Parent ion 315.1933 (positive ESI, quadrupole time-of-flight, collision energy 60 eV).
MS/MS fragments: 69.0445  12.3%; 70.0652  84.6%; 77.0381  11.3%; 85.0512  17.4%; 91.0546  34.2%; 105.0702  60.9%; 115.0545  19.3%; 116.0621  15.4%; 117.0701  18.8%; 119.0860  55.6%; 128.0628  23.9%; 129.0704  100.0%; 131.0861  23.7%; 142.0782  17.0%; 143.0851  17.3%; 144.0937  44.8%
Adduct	[M+H]+
Formula	C16H22N6O
Smiles	Cc1cccc(C)c1C1CCCN1C(=O)NCc1nnn(C)n1
